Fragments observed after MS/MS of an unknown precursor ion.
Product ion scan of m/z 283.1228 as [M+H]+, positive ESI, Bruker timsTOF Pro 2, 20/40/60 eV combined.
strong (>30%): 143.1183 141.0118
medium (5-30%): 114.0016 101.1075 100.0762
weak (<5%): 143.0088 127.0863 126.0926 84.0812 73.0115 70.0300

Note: [M+H]+ assumed; M = 283.1228 - 1.0073 = 282.1155 Da.
The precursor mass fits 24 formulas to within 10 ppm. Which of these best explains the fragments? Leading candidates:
C12H18N4O2S +1.7 ppm, 98%
C11H20ClFN2O3 +3.1 ppm, 93%
C10H20FN2O4P +3.7 ppm, 93%
C9H16F2N4O4 +5.5 ppm, 93%
Final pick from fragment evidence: C12H18N4O2S, at +1.7 ppm, RDBE 6.
Subformula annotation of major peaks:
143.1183 C7H15N2O+, loss of C5H4N2OS
141.0118 C5H5N2OS+, loss of C7H14N2O
101.1075 C5H13N2+, loss of C7H6N2O2S
100.0762 C5H10NO+, loss of C7H9N3OS
84.0812 C5H10N+, loss of C7H9N3O2S
Structural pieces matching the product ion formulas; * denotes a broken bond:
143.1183 *N1CCCN(C(C)=O)CC1
141.0118 *C(=O)Nc1nc(C)cs1
101.1075 *N1CCCN(*)CC1
The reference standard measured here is 4-acetyl-N-(4-methyl-1,3-thiazol-2-yl)-1,4-diazepane-1-carboxamide, C12H18N4O2S, CC(=O)N1CCCN(C(=O)Nc2nc(C)cs2)CC1.
